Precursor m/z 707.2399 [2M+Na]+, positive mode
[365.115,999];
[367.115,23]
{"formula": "C15H22N2O5S", "instrument": "Bruker timsTOF Pro 2", "collision_energy": "20/40/60 eV combined", "ccs": "275.3"}
